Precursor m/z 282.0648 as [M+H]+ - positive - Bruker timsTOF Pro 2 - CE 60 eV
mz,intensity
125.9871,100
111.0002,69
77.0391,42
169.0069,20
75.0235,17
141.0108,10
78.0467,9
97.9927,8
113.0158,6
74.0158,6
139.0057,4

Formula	C12H12ClN3O3
Smiles	c1(C(=O)Nc2nonc2CC)ccc(OC)c(Cl)c1
